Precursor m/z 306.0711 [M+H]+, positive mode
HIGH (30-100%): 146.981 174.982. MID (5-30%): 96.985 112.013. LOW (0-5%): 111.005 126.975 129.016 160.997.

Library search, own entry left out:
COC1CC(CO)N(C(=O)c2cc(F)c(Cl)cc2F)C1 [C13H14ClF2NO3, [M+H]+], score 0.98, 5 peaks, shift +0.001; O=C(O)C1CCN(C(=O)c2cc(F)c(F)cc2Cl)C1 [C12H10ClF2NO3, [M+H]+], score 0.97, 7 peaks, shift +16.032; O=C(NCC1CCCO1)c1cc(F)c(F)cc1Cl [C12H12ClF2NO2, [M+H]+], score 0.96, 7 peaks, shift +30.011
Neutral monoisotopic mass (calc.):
305.0630
So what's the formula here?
C13H14ClF2NO3
Assign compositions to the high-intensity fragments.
146.981 C6H2ClF2+, 112.013 C6H2F2+
Structure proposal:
COC1CC(CO)N(C(=O)c2cc(F)c(F)cc2Cl)C1
Which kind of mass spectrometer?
Bruker timsTOF Pro 2
CE:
60 eV
Collision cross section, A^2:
160.8
